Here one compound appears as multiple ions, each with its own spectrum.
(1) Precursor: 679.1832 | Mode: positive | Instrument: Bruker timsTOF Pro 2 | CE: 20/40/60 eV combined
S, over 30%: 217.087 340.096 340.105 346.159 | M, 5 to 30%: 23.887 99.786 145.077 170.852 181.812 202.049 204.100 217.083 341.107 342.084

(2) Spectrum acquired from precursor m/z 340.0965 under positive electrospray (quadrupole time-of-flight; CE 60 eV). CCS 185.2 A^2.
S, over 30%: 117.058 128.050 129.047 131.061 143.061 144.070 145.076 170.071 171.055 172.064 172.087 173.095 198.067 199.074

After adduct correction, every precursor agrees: 339.0880 from 679.1832 as [2M+H]+, 339.0892 from 340.0965 as [M+H]+.
Formula:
C14H17N3O5S
Which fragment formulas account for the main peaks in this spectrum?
from the [M+H]+ precursor, 172.087 C10H10N3+, 170.071 C10H8N3+, 145.076 C9H9N2+, 144.070 C9H8N2+, 143.061 C9H7N2+
Proposed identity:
3-[4-(2-methoxyethanesulfonamido)phenyl]-1-methyl-1H-pyrazole-4-carboxylic acid
Q: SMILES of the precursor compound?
COCCS(=O)(=O)Nc1ccc(-c2nn(C)cc2C(=O)O)cc1
